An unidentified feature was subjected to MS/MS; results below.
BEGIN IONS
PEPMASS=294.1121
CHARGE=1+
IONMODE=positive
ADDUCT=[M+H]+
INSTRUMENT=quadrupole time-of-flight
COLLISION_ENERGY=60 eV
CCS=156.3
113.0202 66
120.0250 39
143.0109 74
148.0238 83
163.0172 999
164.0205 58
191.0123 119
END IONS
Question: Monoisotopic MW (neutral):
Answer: 293.1039
Question: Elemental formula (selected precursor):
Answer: C13H16F4NO2+
Question: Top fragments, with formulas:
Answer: 143.0109 C7H2F3+
Question: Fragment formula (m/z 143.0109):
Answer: C7H2F3+
Question: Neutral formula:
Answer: C13H15F4NO2
Question: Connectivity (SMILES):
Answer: OCC(NC(=O)c1ccc(F)cc1C(F)(F)F)C(C)C
